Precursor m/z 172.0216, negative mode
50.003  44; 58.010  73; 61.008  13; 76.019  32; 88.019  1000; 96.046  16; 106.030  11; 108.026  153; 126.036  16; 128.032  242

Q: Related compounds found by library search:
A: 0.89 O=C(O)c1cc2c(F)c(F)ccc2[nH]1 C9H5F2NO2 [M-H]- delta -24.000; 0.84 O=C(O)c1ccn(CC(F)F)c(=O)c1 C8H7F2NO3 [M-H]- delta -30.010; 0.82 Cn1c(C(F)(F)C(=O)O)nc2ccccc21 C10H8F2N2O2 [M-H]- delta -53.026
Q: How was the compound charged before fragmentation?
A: [M-H]-
Q: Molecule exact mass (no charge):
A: 173.0288
Q: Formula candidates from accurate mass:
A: C7H5F2NO2 (+0.2 ppm)
Q: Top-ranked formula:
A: C7H5F2NO2
Q: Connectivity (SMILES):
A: O=C(O)c1ccc(C(F)F)nc1
Q: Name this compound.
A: 6-(DIFLUOROMETHYL)NICOTINIC ACID
Q: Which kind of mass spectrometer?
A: Orbitrap ID-X
Q: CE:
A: NCE 60
